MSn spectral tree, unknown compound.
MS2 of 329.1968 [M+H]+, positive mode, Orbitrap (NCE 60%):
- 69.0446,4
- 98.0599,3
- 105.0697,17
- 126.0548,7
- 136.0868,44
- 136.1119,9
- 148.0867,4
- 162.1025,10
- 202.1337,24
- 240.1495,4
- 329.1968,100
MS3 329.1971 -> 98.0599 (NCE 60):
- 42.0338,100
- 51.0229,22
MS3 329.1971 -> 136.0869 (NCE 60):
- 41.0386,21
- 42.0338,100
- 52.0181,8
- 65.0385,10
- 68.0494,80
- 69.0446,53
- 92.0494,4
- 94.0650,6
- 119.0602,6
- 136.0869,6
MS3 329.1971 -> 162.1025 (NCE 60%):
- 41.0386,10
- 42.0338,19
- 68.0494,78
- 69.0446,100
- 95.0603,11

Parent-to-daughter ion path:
C18H25N4O2+ -(C13H17N3O)-> C5H8NO+
C18H25N4O2+ -(C11H15NO2)-> C7H10N3+
C18H25N4O2+ -(C9H13NO2)-> C9H12N3+
Q: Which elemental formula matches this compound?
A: C18H24N4O2
Q: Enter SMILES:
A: CN1CC2(CC3CCC(C2)N3c2ccnc(C3CC3)n2)OCC1=O
Q: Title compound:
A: 8-(2-cyclopropylpyrimidin-4-yl)-4'-methyl-8-azaspiro[bicyclo[3.2.1]octane-3,2'-morpholin]-5'-one
